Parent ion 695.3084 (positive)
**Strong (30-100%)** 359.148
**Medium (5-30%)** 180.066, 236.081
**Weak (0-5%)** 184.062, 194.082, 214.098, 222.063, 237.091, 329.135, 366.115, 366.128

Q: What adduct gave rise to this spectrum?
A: [2M+Na]+
Q: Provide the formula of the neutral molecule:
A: C19H20N4O2
Q: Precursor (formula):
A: C38H40N8NaO4+
Q: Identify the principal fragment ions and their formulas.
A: 359.148 C19H20N4NaO2+, 236.081 C14H10N3O+, 214.098 C12H12N3O+
Q: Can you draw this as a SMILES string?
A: Cn1cccc1C1COCCN1C(=O)c1ccn(-c2ccccc2)n1
Q: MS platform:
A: Bruker timsTOF Pro 2
Q: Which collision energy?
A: 60 eV
Q: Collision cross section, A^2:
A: 261.3
